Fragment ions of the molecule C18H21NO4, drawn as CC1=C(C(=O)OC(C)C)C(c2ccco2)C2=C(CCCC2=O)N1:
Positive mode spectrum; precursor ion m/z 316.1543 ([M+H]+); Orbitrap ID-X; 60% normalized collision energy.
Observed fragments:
mz_array = [160.076, 162.091, 188.070, 206.081]
intensity_array = [15, 2, 15, 100]
